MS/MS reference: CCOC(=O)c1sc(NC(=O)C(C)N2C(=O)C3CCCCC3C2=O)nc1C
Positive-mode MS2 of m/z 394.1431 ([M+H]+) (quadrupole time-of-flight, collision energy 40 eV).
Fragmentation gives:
180.103:100[C10H14NO2+] 187.054:12 159.023:10 109.102:9 152.108:5[C9H14NO+] 70.030:4[C3H4NO+] 81.071:4[C6H9+] 109.065:4[C7H9O+] 124.112:3[C8H14N+]
